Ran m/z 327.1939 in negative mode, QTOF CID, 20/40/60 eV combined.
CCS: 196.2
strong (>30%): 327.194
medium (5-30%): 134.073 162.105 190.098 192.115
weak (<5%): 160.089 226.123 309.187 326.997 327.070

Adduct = [M-H]-
Precursor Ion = C17H23N6O-
Formula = C17H24N6O
Groups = alcohol, aniline nitrogen
Smiles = CCc1nnc(C2CC(O)C(CNc3cc4c(nn3)CCC4)C2)[nH]1
